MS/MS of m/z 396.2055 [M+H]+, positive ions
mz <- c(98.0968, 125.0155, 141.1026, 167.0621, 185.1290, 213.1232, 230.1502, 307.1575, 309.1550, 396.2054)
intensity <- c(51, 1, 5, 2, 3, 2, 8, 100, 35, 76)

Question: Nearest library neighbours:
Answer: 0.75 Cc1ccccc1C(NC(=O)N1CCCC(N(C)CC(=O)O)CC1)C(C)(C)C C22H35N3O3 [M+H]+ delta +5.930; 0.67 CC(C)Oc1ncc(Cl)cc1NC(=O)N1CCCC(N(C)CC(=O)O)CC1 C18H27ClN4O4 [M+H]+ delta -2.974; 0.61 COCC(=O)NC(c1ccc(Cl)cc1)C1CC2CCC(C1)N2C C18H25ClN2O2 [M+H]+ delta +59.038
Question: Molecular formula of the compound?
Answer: C20H30ClN3O3
Question: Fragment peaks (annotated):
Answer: 307.1575 C17H24ClN2O+; 230.1502 C10H20N3O3+; 141.1026 C7H13N2O+; 98.0968 C6H12N+
Question: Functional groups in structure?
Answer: carboxylic acid; tertiary amine; urea; benzene ring; aryl chloride
Question: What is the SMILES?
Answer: CC(C)C(NC(=O)N1CCCC(N(C)CC(=O)O)CC1)c1ccccc1Cl
Question: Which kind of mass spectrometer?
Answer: Bruker timsTOF Pro 2
Question: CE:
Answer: 20 eV
Question: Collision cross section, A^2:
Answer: 191.8
